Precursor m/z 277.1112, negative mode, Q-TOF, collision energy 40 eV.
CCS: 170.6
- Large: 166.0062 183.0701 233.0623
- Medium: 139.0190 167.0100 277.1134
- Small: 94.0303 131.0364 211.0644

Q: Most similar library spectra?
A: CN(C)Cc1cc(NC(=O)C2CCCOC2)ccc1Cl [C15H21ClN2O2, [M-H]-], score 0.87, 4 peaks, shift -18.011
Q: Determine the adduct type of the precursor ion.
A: [M-H]-
Q: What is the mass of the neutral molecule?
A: 278.1186
Q: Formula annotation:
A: C15H19ClN2O
Q: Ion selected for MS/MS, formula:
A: C15H18ClN2O-
Q: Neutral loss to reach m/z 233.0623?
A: C2H6N
Q: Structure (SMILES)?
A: CN(C)Cc1cc(NC(=O)C2CC=CC2)ccc1Cl
Q: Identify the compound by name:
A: N-{4-chloro-3-[(dimethylamino)methyl]phenyl}cyclopent-3-ene-1-carboxamide
